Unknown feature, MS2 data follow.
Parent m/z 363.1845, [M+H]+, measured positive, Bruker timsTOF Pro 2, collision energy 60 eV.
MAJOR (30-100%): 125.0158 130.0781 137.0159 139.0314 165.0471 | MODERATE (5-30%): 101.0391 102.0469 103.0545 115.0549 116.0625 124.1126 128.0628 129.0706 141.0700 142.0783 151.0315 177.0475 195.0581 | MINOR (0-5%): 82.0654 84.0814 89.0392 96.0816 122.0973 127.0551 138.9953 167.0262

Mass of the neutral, [M+H]+ basis: 363.1845 - 1.0073 = 362.1772 Da
Taking C20H27ClN2O2 from the 61 candidates at 10 ppm (+3.1 ppm error, RDBE 8).
Interpretation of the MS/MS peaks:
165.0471 C10H10Cl+, loss of C10H18N2O2
151.0315 C9H8Cl+, loss of C11H20N2O2
142.0783 C11H10+, loss of C9H18ClN2O2
139.0314 C8H8Cl+, loss of C12H20N2O2
137.0159 C8H6Cl+, loss of C12H22N2O2
130.0781 C10H10+, loss of C10H18ClN2O2
129.0706 C10H9+, loss of C10H19ClN2O2
125.0158 C7H6Cl+, loss of C13H22N2O2; chlorobenzyl
103.0545 C8H7+, loss of C12H21ClN2O2
Taken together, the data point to O=C(NC1CCN(C2CC2)CC1)C1(c2ccc(Cl)cc2)CCOCC1 (C20H27ClN2O2).
